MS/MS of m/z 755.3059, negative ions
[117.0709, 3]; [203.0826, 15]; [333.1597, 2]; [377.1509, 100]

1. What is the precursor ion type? [2M-H]-
2. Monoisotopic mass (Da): 378.1580
3. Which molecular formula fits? C22H22N2O4
4. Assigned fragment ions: 377.1509 C22H21N2O4-; 203.0826 C11H11N2O2-
5. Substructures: carboxylic acid, amide, lactam, benzene ring, pyrrolidine
6. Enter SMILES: O=C(O)C1CN(C(=O)c2cccc(N3CCCC3=O)c2)CC1c1ccccc1
7. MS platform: Bruker timsTOF Pro 2
8. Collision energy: 40 eV
9. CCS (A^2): 275.7
